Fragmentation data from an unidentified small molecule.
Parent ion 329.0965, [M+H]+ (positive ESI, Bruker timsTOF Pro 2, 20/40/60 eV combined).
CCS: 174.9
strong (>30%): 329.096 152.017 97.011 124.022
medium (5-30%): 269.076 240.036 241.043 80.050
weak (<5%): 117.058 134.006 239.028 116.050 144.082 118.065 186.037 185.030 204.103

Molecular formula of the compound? C17H16N2O3S. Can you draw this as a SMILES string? c1cccc2c1C(C(=O)OC)CN2C(=O)c1scnc1C1CC1. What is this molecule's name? methyl 1-(4-cyclopropyl-1,3-thiazole-5-carbonyl)-2,3-dihydro-1H-indole-3-carboxylate.
